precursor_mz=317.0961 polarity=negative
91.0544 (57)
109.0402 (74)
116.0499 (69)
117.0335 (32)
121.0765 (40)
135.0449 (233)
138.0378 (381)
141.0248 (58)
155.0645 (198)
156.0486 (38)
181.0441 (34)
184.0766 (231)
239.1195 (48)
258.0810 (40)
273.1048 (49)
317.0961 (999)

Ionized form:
[M-H]-
Calc. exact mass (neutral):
318.1038
Chemical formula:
C16H18N2O3S
Determine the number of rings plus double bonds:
9
Structure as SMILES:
CCc1nc(C(C)NC(=O)Cc2ccc(C(=O)O)cc2)cs1
MS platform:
Bruker timsTOF Pro 2
Collision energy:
stepped 20/40/60 eV
CCS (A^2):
198.7
